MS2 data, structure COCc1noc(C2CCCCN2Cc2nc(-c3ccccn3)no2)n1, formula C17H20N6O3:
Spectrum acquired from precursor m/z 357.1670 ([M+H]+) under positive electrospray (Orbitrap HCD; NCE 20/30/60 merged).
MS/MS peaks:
MAJOR [>30%]: 96.0806 [C6H10N+] / 243.1240 [C13H15N4O+]
MODERATE [5-30%]: 210.1239 [C10H16N3O2+] / 45.0333 [C2H5O+]
MINOR [<5%]: 128.1068 / 68.0491 [C4H6N+] / 98.0960 [C6H12N+] / 216.1209 / 139.0865 [C7H11N2O+] / 99.0551 [C4H7N2O+] / 202.1054 / 182.1289 [C9H16N3O+] / 201.1005 [C10H11N5+]
